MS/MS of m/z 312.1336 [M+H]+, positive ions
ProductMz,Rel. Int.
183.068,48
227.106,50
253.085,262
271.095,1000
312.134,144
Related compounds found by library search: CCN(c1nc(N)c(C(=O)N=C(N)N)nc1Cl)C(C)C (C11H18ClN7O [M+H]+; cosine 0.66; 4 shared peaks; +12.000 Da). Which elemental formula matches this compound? C12H18ClN7O. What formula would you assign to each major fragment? 271.095 C9H14ClN7O+, 253.085 C11H14ClN4O+, 227.106 C10H16ClN4+. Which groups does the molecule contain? guanidine, aryl chloride. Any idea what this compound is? n,n-hexamethyleneamiloride. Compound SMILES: NC(N)=NC(=O)c1nc(Cl)c(N2CCCCCC2)nc1N. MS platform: Orbitrap ID-X. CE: NCE 30.
